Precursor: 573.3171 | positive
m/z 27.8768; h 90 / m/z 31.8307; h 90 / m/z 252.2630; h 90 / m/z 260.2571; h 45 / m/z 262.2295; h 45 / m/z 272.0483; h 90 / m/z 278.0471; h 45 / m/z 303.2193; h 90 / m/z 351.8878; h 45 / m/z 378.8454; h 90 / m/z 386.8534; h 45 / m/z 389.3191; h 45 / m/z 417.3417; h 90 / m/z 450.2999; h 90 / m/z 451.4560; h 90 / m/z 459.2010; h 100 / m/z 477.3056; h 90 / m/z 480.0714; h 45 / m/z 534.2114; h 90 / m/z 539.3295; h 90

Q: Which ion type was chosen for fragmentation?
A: [2M+H]+
Q: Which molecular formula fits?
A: C14H18N6O
Q: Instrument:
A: Bruker timsTOF Pro 2
Q: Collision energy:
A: 60 eV
Q: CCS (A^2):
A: 284.9
